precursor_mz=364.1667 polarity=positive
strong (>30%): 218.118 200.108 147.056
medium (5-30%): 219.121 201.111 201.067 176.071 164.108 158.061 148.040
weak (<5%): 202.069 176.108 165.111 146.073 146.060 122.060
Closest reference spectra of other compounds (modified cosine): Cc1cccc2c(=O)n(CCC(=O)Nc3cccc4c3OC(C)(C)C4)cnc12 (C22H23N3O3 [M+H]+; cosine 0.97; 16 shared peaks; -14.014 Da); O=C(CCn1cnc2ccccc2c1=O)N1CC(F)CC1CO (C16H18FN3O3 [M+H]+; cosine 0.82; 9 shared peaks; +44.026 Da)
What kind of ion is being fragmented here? [M+H]+
Formula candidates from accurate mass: C21H21N3O3 (+3.1 ppm), C18H25ClF3NO (+4.8 ppm), C11H27FN3O7P (+6.5 ppm); 67 CHNOPSFCl formulas within 10 ppm
Neutral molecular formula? C21H21N3O3
Elemental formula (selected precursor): C21H22N3O3+
Propose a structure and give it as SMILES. CC1(C)Cc2cccc(NC(=O)CCn3cnc4ccccc4c3=O)c2O1
Instrument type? Bruker timsTOF Pro 2
Collision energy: 40 eV
CCS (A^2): 194.3
